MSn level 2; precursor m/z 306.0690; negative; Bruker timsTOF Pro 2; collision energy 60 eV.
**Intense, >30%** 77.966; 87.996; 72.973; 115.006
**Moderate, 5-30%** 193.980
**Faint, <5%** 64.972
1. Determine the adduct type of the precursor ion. [M-H]-
2. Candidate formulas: C11H18ClN3O3S (+1.7 ppm), C9H20ClF2N3S2 (+2.5 ppm), C10H7F2N9O (+6.9 ppm); 55 CHNOPSFCl formulas within 10 ppm
3. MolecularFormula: C11H18ClN3O3S
4. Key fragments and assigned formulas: 193.980 C4H5ClN3O2S-; 115.006 C4H4ClN2-; 77.966 NO2S-
5. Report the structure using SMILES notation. C1CCC(O)(CNS(=O)(=O)c2c(Cl)cnn2C)CC1
